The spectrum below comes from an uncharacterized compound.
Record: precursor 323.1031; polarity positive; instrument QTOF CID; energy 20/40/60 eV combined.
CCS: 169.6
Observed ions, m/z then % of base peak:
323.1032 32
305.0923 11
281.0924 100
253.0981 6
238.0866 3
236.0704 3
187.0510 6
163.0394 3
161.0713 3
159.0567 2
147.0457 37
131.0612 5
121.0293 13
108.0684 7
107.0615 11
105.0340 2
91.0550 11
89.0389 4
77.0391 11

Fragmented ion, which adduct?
[M+H]+
Neutral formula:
C18H14N2O4
Molecular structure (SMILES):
c12ccccc1c(=O)cc(C(=O)Nc1ccc(NC(C)=O)cc1)o2
